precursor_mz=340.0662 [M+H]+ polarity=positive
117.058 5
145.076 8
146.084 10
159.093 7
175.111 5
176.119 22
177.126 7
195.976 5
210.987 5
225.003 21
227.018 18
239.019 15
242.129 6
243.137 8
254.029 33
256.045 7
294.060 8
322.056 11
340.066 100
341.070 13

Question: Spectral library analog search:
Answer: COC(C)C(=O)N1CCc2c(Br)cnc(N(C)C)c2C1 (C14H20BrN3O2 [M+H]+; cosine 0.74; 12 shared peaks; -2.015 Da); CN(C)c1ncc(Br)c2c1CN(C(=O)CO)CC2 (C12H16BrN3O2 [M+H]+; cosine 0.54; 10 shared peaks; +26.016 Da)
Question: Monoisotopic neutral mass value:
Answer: 339.0582
Question: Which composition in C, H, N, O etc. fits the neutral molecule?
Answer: C14H18BrN3O2
Question: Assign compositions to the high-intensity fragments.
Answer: 254.029 C10H13BrN3+; 239.019 C10H12BrN2+; 227.018 C9H12BrN2+; 225.003 C9H10BrN2+; 176.119 C10H14N3+
Question: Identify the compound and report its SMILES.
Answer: C=CC(O)C(=O)N1CCc2c(Br)cnc(N(C)C)c2C1
Question: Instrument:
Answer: Bruker timsTOF Pro 2
Question: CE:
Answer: 20/40/60 eV combined
Question: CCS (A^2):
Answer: 167.8
